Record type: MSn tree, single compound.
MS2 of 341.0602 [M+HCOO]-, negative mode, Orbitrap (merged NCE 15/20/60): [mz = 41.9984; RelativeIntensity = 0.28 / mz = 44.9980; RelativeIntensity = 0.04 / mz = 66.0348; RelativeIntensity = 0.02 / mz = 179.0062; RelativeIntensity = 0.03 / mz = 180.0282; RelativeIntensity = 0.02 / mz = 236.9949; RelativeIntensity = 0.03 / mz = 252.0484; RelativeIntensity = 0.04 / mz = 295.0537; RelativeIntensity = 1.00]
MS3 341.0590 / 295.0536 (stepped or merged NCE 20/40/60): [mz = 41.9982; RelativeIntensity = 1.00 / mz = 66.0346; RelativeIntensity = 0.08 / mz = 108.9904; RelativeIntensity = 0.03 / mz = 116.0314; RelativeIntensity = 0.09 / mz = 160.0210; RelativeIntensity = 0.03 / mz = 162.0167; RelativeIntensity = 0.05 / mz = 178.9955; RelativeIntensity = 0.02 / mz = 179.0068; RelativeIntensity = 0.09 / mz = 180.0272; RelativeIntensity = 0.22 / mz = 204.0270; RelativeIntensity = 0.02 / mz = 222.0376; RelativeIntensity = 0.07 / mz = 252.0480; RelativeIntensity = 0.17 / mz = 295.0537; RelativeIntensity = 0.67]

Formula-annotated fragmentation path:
C11H12F3N2O7-, minus CH2O2 gives C10H10F3N2O5-
Best-fit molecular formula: C10H11F3N2O5
Compound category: Pyrimidine nucleosides / Pyrimidine 2-deoxyribonucleosides
Structure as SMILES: O=c1[nH]c(=O)n(C2CC(O)C(CO)O2)cc1C(F)(F)F
Which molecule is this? Trifluridine
